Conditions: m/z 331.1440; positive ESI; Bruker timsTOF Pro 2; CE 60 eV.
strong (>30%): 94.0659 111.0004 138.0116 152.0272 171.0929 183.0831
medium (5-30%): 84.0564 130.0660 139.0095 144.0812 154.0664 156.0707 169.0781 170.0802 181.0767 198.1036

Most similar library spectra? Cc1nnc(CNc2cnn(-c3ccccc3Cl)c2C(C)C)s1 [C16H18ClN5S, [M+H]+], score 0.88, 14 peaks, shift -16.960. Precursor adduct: [M+H]+. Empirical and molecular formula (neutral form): C16H19ClN6. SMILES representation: CC(C)c1c(NCc2ncnn2C)cnn1-c1ccccc1Cl. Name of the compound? 1-(2-chlorophenyl)-N-[(1-methyl-1H-1,2,4-triazol-5-yl)methyl]-5-(propan-2-yl)-1H-pyrazol-4-amine.
